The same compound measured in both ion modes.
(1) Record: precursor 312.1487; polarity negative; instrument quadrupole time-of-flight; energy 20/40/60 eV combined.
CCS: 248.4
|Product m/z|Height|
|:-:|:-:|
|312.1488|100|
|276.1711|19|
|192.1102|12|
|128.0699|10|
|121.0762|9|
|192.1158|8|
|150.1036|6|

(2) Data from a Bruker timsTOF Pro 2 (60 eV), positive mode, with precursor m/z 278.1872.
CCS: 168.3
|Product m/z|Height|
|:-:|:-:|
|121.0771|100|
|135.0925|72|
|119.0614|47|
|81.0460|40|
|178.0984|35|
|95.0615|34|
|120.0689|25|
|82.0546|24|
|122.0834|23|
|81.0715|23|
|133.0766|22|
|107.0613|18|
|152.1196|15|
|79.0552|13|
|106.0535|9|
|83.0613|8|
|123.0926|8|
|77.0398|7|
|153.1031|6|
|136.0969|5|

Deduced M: 277.1793 from 312.1487 as [M+Cl]-, 277.1799 from 278.1872 as [M+H]+.
1. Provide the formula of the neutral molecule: C15H23N3O2
2. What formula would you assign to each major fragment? from the [M+Cl]- precursor, 276.1711 C15H22N3O2-, 150.1036 C8H12N3-, 128.0699 C6H10NO2-, 121.0762 C7H9N2-
3. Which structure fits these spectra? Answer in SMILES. O=C(CC1(O)CCCC1)NCC1CCc2nccn2C1
